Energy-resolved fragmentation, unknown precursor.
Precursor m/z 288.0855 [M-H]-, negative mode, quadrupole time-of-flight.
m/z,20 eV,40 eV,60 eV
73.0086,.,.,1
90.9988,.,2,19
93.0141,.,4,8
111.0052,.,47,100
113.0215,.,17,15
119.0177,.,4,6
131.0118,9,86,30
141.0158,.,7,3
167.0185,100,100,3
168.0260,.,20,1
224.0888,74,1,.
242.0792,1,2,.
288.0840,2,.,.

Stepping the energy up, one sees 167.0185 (C8H3F2NO-) lose its lead to 111.0052 (C6HF2-).
1. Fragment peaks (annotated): 224.0888 C12H12F2NO-; 167.0185 C8H3F2NO-; 131.0118 C6H2F3-; 111.0052 C6HF2-; 90.9988 C6F-
2. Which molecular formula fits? C13H14F3NO3
3. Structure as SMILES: CCC(C)N(CC(=O)O)C(=O)c1ccc(F)c(F)c1F
